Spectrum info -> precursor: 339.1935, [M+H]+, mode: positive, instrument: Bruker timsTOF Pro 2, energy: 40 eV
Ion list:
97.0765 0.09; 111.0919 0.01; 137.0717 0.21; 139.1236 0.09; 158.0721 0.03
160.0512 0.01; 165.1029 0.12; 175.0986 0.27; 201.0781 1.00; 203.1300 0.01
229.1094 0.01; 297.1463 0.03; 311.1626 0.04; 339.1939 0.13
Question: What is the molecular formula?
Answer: C18H22N6O
Question: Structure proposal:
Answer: CCn1nc(C(C)C)cc1C(=O)Nc1cccc(-c2nncn2C)c1
Question: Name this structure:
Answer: 1-ethyl-N-[3-(4-methyl-4H-1,2,4-triazol-3-yl)phenyl]-3-(propan-2-yl)-1H-pyrazole-5-carboxamide
